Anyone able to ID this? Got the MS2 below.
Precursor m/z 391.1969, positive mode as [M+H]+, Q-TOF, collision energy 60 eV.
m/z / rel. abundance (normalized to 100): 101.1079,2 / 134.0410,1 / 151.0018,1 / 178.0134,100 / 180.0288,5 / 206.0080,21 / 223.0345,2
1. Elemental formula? C20H27FN4OS
2. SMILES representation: CC(C)C(CNC(=O)c1cnc(-c2ccccc2F)s1)N1CCN(C)CC1
3. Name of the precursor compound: 2-(2-fluorophenyl)-N-[3-methyl-2-(4-methylpiperazin-1-yl)butyl]-1,3-thiazole-5-carboxamide
